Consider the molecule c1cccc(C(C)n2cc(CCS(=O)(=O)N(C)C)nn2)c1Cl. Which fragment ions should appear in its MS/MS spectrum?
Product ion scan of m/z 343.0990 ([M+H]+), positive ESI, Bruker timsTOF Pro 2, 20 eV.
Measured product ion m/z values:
103.055 3.0;
139.032 85.9;
160.018 100.0;
205.076 84.1;
298.042 41.4;
343.100 14.4
CCS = 177.7
